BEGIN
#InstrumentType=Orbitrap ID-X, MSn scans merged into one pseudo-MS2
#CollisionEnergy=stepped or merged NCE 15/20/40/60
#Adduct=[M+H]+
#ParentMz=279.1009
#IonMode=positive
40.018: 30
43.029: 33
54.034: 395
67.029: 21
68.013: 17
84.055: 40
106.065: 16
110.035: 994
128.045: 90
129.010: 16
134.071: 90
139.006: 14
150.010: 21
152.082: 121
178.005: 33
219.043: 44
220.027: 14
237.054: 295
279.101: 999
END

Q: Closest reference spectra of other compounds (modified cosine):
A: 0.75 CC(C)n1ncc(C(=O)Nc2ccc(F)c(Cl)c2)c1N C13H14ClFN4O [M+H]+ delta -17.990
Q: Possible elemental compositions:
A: C13H15ClN4O (+0.7 ppm), C10H15F5O3 (-1.8 ppm), C18H14O3 (-2.4 ppm), C11H11FN6O2 (+3.1 ppm), C11H14N6OS (-4.9 ppm); 17 CHNOPSFCl formulas within 5 ppm
Q: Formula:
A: C13H15ClN4O
Q: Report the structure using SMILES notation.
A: CC(C)n1ncc(C(=O)Nc2ccc(Cl)cc2)c1N
